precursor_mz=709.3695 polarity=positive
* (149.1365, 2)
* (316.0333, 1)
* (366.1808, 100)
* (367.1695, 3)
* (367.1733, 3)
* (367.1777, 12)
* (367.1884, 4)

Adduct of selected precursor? [2M+Na]+. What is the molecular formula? C19H25N3O3. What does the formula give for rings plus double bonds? 9. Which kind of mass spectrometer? Bruker timsTOF Pro 2. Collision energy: 60 eV. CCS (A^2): 270.3.
